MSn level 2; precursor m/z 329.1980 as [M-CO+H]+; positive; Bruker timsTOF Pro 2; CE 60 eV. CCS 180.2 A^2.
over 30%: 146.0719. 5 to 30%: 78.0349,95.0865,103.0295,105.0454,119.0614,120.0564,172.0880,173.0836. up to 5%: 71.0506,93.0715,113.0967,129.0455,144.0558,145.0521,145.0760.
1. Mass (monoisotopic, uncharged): 356.1848
2. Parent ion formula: C18H25N4O2+
3. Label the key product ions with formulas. 172.0880 C10H10N3+; 146.0719 C8H8N3+; 119.0614 C7H7N2+; 105.0454 C6H5N2+; 103.0295 C6H3N2+
4. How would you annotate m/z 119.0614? C7H7N2+
5. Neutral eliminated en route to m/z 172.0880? C8H15NO2
6. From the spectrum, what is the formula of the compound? C19H24N4O3
7. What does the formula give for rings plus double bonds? 10
8. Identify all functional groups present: amide, lactam, furan, pyrazole
9. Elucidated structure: CCc1occc1C(=O)NC1CCC(=O)N(C2CC2)C1c1ccnn1C
10. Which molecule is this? N-[(2R,3R)-1-cyclopropyl-2-(1-methyl-1H-pyrazol-5-yl)-6-oxopiperidin-3-yl]-2-ethylfuran-3-carboxamide
